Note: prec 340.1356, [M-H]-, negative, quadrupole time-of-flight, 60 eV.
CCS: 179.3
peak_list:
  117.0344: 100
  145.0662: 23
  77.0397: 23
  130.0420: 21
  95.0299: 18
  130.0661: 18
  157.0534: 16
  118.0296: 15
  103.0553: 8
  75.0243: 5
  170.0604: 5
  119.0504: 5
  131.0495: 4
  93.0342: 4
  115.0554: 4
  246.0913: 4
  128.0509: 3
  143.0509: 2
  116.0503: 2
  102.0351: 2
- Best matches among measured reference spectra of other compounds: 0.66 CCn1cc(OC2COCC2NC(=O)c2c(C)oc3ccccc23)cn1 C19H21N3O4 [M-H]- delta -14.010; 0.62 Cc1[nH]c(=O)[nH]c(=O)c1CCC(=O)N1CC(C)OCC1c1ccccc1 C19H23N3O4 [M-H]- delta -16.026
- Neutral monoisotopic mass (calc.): 341.1427
- Neutral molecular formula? C20H20FNO3
- Looking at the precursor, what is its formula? C20H19FNO3-
- Single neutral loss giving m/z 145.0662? C10H10FNO2
- Which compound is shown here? 2-(2-{[1-(2-fluorophenyl)cyclobutyl]carbamoyl}ethyl)benzoic acid
- Translate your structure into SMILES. c1(CCC(=O)NC2(c3ccccc3F)CCC2)ccccc1C(=O)O
